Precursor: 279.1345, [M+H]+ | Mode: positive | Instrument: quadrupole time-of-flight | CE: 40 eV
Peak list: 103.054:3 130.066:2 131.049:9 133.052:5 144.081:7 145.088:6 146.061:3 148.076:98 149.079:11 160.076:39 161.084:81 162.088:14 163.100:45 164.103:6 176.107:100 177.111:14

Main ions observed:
176.107 C11H14NO+; 163.100 C10H13NO+; 161.084 C10H11NO+; 160.076 C10H10NO+; 148.076 C9H10NO+
Determine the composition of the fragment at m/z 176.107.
C11H14NO+
Predicted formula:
C14H18N2O4
Resolved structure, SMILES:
COc1cccc2c1N(CC(=O)NCC(=O)O)CCC2
